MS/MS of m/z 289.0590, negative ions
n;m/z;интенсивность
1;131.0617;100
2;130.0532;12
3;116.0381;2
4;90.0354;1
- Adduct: [M-H]-
- Anyone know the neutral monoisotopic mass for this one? 290.0660
- Anyone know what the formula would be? C13H14N4S2
- Connectivity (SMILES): Cc1cccc(Nc2nnc(SCCCC#N)s2)c1
- Which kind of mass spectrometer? Bruker timsTOF Pro 2
- Energy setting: 60 eV
- Collision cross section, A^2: 172.0
